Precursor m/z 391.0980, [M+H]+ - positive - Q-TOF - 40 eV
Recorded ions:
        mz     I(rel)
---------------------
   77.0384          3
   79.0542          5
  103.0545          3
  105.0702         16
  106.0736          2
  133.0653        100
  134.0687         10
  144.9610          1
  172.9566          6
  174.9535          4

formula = C20H20Cl2N2O2
smiles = c1cc(C(=O)N2CCN(C(=O)c3ccc(Cl)c(Cl)c3)CC2)ccc1CC
name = 1-(3,4-dichlorobenzoyl)-4-(4-ethylbenzoyl)piperazine
